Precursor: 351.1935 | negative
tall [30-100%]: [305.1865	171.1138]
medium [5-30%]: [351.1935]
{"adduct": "[M+HCOO]-", "candidate_formulas": "C14H27FN2O4 (-0.6 ppm), C17H26N2O3 (+3.1 ppm), C15H28F2N2S (+3.8 ppm), C15H23FN6 (-5.0 ppm), C12H27ClN6O (+5.9 ppm); 14 CHNOPSFCl formulas within 10 ppm", "formula": "C17H26N2O3", "smiles": "CC(NC(=O)NC(CO)Cc1ccccc1)C1CCOCC1", "instrument": "Bruker timsTOF Pro 2", "collision_energy": "20 eV", "ccs": "189.9"}
